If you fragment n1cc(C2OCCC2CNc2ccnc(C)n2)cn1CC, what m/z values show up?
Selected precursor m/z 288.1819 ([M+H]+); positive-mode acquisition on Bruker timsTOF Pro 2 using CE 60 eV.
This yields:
below 5%: 69.045 / 77.039 / 80.050 / 95.062 / 107.061 / 119.061 / 121.078 | 5-30%: 93.045 / 94.066 / 109.076 | above 30% of base peak: 81.045 / 122.072
Collision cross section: 172.8
